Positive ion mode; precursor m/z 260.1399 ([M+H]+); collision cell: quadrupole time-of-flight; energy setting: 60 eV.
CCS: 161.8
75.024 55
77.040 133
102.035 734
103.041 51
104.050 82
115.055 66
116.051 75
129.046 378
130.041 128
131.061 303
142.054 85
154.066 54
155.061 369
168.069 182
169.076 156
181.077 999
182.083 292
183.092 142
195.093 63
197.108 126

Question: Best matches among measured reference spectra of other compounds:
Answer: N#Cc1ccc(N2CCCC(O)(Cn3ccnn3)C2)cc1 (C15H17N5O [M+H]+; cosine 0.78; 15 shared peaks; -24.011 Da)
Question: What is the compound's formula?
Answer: C14H17N3O2
Question: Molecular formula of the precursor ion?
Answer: C14H18N3O2+
Question: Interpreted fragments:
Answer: 181.077 C12H9N2+, 129.046 C8H5N2+, 102.035 C7H4N+
Question: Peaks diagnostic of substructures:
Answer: 77.040 = phenyl
Question: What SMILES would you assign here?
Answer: N#Cc1ccc(N2CCCC(O)(CC(N)=O)C2)cc1
